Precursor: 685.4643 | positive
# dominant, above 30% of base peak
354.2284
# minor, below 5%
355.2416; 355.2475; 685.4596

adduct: [2M+Na]+
neutral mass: 331.2372
formula: C18H29N5O
instrument: Bruker timsTOF Pro 2
collision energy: 20 eV
ccs: 270.6
